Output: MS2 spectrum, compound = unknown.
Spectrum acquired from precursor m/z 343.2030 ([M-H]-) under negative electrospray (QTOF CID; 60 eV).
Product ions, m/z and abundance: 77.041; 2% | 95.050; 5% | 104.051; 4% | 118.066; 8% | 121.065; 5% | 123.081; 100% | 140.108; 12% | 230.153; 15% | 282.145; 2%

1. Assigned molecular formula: C20H28N2O3
2. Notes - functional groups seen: carboxylic acid, amide, tertiary amine, benzene ring, piperazine
3. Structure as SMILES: O=C(O)c1ccc(CN2CCN(C(=O)CC3CCCCC3)CC2)cc1
